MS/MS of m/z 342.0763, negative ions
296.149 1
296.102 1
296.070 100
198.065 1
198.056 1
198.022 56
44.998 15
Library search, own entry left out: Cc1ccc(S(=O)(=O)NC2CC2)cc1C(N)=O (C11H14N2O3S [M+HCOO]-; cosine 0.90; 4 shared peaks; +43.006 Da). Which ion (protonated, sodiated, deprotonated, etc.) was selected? [M+HCOO]-. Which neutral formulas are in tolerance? C11H17ClFNO5 (+0.6 ppm), C12H15N3O4S (-0.8 ppm), C10H9F2N7O2 (-1.6 ppm), C13H16FN3S2 (+3.8 ppm), C12H13ClFN5O (-3.9 ppm); 19 CHNOPSFCl formulas within 5 ppm. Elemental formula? C12H15N3O4S. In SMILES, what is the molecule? CNC(=O)c1cccc(S(=O)(=O)N2CCNC(=O)C2)c1. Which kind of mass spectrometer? Orbitrap ID-X. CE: NCE 15%.
